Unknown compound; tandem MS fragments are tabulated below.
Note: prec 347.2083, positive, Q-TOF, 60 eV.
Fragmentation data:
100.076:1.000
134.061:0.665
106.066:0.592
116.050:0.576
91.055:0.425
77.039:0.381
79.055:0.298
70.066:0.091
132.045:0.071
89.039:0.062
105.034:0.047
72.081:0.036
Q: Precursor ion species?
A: [M+H]+
Q: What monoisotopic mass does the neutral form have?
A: 346.2005
Q: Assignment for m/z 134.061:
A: C8H8NO+
Q: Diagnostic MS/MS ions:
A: 105.034 = benzoyl, 100.076 = methylene-morpholinium, 77.039 = phenyl
Q: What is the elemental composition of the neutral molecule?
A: C18H26N4O3
Q: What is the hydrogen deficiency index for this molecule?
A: 8
Q: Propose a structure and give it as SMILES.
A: c1ccc(C(=O)N2CCN(C(=O)CN3CCOCC3)CC2)c(NC)c1
